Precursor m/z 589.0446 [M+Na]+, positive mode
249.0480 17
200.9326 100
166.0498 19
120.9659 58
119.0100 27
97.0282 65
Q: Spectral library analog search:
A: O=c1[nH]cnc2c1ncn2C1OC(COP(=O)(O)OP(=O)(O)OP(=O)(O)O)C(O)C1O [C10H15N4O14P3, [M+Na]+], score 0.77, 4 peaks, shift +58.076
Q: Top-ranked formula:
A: C15H24N2O17P2
Q: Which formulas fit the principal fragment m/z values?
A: 200.9326 H4NaO7P2+; 120.9659 H3NaO4P+; 97.0282 C5H5O2+
Q: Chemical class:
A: Pyrimidine nucleotides / Pyrimidine nucleotide sugars
Q: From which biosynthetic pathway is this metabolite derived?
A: Carbohydrates > Aminosugars and aminoglycosides > Aminosugars
Q: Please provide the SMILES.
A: O=c1ccn(C2OC(COP(=O)(O)OP(=O)(O)OC3OC(CO)C(O)C(O)C3O)C(O)C2O)c(=O)[nH]1
Q: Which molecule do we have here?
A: UDP-D-glucose
Q: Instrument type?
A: Orbitrap ID-X
Q: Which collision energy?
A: NCE 60%
